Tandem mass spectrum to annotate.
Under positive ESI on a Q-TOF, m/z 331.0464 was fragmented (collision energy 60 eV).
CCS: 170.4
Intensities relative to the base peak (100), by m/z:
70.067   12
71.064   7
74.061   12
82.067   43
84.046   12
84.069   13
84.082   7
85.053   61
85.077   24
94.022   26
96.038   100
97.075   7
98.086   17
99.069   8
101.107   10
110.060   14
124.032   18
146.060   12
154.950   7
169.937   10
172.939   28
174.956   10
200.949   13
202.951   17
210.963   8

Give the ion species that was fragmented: [M+H]+. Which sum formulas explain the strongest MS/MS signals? 202.951 C7H5BrFO+; 172.939 C6H3BrF+; 124.032 C7H5FO+; 96.038 C6H5F+; 94.022 C6H3F+; 85.077 C4H9N2+; 85.053 C4H7NO+; 82.067 C5H8N+. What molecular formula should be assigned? C13H16BrFN2O2. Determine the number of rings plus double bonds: 6. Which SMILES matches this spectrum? C1CN(C(=O)COc2ccc(Br)cc2F)CC(C)N1.
